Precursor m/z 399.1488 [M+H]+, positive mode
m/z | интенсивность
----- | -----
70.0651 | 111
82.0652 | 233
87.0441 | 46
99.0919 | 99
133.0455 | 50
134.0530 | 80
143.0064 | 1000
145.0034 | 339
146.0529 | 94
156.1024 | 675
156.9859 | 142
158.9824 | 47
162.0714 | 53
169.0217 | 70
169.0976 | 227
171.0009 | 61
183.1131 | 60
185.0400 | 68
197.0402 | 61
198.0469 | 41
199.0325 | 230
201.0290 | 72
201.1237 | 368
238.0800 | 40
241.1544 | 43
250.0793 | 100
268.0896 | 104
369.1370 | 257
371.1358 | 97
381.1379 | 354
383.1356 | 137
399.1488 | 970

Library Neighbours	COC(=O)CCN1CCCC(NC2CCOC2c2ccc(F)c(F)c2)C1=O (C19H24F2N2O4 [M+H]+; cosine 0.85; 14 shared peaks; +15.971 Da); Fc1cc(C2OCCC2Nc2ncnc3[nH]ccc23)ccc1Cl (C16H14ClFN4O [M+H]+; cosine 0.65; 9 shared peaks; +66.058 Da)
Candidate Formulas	C12H24ClFN8O2S (-0.1 ppm), C19H24ClFN2O4 (+1.7 ppm), C20H19FN4O4 (+6.3 ppm); 146 CHNOPSFCl formulas within 10 ppm
Formula	C19H24ClFN2O4
Fragments	381.1379 C19H23ClFN2O3+; 369.1370 C18H23ClFN2O3+; 201.1237 C9H17N2O3+; 199.0325 C10H9ClFO+; 169.0976 C8H13N2O2+; 156.1024 C8H14NO2+; 143.0064 C7H5ClF+; 82.0652 C5H8N+
Smiles	COC(=O)CCN1CCCC(NC2CCOC2c2ccc(Cl)c(F)c2)C1=O
Instrument	Bruker timsTOF Pro 2
Collision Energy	stepped 20/40/60 eV
Ccs	190.7
